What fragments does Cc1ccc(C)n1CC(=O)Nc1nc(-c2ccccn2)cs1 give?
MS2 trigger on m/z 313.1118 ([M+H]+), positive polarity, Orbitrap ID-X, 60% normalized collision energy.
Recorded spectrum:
abundant (>30%): 108.0803
less abundant (5-30%): 67.0538; 81.0694; 110.0595; 136.0752; 151.0319; 178.0428
low abundance (<5%): 65.0382; 79.0538; 93.0569; 96.0803; 106.0646; 107.0724; 136.0211; 190.0428
